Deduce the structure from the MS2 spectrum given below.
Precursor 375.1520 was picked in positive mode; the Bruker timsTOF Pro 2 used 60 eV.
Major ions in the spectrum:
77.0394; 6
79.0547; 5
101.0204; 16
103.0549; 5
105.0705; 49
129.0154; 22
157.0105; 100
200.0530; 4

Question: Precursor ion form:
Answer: [M+H]+
Question: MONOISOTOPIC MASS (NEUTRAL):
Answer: 374.1442
Question: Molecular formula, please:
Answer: C20H20F2N2O3
Question: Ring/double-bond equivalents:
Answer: 11
Question: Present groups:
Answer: amide; phenol; benzene ring; piperazine; aryl fluoride
Question: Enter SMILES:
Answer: Cc1ccc(CC(=O)N2CCN(C(=O)c3c(F)ccc(O)c3F)CC2)cc1
